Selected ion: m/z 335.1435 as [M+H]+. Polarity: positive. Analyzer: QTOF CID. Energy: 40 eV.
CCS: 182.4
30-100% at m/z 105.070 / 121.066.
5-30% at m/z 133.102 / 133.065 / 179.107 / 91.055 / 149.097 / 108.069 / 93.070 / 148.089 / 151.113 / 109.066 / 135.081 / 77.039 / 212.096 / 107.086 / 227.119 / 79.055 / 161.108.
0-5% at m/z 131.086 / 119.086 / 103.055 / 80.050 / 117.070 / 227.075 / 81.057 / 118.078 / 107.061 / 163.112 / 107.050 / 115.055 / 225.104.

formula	C17H22N2O3S
smiles	COc1cc(C)c(C(C)C)cc1S(=O)(=O)Nc1cc(C)ccn1
name	2-methoxy-4-methyl-N-(4-methylpyridin-2-yl)-5-(propan-2-yl)benzene-1-sulfonamide
